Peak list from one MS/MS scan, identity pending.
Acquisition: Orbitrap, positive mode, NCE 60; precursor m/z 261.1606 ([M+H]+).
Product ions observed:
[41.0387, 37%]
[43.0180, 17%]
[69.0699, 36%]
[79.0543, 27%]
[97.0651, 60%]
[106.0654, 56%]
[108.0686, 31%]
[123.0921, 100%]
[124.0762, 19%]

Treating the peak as [M+H]+ leaves a neutral of 261.1606 - 1.0073 = 260.1533 Da.
Only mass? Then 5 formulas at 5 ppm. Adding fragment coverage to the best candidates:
C8H20N8S +0.6 ppm, 75%
C12H21FN2O3 -1.1 ppm, 85%
C13H25O3P -3.1 ppm, 46%
C15H20N2O2 +3.3 ppm, 100%
Fragment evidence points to C15H20N2O2; deviation +3.3 ppm, 7 rings plus double bonds.
Product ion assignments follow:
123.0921 C7H11N2+, loss of C8H10O2
106.0654 C7H8N+, loss of C8H13NO2
97.0651 C6H9O+, loss of C9H12N2O
79.0543 C6H7+, loss of C9H14N2O2
69.0699 C5H9+, loss of C10H12N2O2
43.0180 C2H3O+, loss of C13H18N2O
41.0387 C3H5+, loss of C12H16N2O2
Interpreted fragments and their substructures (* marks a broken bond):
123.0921 *Nc1cccc(N*)c1C
97.0651 *C(=O)C1CC1(C)C
69.0699 *C1CC1(C)C
These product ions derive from CC(=O)Nc1cccc(NC(=O)C2CC2(C)C)c1C, molecular formula C15H20N2O2.
